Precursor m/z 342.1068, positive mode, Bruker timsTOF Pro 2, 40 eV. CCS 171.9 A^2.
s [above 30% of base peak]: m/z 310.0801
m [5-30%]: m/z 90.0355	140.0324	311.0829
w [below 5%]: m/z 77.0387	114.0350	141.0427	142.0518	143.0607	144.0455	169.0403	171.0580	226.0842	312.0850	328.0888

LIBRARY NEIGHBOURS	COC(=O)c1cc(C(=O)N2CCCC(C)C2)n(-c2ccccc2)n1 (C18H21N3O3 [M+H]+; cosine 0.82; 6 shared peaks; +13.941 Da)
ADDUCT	[M+H]+
FORMULA	C15H14F3N3O3
GROUPS	ester, amide, methoxy, benzene ring, pyrazole, trifluoromethyl
SMILES	COC(=O)c1cc(C(=O)N(C)CC(F)(F)F)n(-c2ccccc2)n1
NAME	methyl 5-[methyl(2,2,2-trifluoroethyl)carbamoyl]-1-phenyl-1H-pyrazole-3-carboxylate
